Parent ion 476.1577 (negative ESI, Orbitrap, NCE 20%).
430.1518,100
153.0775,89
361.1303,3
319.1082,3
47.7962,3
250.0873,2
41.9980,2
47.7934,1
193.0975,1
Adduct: [M+HCOO]-
Formula: C23H21N5O4
Fragments: 430.1518 C23H20N5O4-
Smiles: COC(=O)c1cccc(C#Cc2cccc(NC(=O)N3CCn4nnc(CO)c4C3)c2)c1
